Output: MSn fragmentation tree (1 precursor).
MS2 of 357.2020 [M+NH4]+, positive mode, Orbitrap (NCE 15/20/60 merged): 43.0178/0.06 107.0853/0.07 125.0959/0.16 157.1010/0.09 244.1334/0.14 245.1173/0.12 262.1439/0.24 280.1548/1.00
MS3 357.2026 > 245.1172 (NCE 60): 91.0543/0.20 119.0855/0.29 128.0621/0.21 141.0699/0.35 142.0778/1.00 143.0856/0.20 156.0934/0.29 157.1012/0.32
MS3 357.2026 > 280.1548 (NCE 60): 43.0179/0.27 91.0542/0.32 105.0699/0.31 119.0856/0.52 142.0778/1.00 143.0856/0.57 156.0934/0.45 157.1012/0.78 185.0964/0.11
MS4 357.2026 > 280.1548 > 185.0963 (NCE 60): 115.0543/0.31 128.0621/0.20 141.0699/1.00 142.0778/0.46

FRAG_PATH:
C17H29N2O6+ -(C2H12N2O3)-> C15H17O3+
C17H29N2O6+ -(C2H7NO2)-> C15H22NO4+ -(C2H9NO3)-> C13H13O+
Question: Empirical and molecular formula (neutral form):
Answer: C17H25NO6
Question: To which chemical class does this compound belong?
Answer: Piperidinones
Question: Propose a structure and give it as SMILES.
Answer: CC1(OC(C)=O)CC(C)C(=O)C(C(O)CC2CC(=O)NC(=O)C2)C1
Question: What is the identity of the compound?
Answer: Acetoxycycloheximide
Question: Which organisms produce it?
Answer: Streptomyces pulveraceus
